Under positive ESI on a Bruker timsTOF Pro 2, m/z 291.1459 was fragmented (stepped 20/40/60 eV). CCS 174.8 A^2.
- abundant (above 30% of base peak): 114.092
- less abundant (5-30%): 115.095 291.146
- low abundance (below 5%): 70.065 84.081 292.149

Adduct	[M+H]+
Formula	C14H18N4O3
Precursor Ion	C14H19N4O3+
Smiles	C1CN(C(C)C(=O)Nc2ccc3[nH]c(=O)[nH]c3c2)CCO1
